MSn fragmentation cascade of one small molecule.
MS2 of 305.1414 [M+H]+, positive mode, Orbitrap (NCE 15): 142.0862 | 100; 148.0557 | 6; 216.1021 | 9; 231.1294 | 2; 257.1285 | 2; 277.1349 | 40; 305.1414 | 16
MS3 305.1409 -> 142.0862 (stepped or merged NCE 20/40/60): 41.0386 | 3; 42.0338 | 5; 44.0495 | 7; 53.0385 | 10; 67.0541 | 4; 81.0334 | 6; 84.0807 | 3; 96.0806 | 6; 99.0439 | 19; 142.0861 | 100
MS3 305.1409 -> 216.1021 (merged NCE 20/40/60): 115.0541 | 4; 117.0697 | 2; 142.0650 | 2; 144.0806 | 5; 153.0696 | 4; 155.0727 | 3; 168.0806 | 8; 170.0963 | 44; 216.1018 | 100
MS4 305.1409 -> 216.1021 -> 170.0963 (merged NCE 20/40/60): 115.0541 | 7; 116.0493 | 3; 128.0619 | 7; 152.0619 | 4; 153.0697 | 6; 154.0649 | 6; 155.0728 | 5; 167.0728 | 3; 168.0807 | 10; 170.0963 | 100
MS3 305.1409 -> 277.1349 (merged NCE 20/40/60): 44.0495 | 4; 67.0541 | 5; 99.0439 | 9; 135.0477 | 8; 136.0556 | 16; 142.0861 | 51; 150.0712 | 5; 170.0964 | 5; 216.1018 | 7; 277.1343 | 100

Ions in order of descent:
C15H18FN4O2+ -(C8H6FN3)-> C7H12NO2+
C15H18FN4O2+ -(N2)-> C15H18FN2O2+
Formula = C15H17FN4O2
Smiles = O=C(O)C1CCN(Cc2cnnn2-c2ccccc2F)CC1
